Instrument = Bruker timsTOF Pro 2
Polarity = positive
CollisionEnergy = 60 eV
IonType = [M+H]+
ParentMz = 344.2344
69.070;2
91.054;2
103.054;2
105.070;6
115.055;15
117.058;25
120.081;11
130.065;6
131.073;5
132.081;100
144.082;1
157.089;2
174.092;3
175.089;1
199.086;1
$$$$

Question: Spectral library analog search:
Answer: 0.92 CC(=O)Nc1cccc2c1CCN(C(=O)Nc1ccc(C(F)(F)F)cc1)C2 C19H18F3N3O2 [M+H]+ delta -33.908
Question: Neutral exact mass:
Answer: 343.2260
Question: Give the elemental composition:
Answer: C20H29N3O2
Question: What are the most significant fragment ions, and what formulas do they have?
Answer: 132.081 C9H10N+, 130.065 C9H8N+, 120.081 C8H10N+, 117.058 C8H7N+, 115.055 C9H7+
Question: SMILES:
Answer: CC(=O)Nc1cccc2c1CCN(C(=O)NC1CCCCCCC1)C2
Question: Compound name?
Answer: N-cyclooctyl-5-acetamido-1,2,3,4-tetrahydroisoquinoline-2-carboxamide
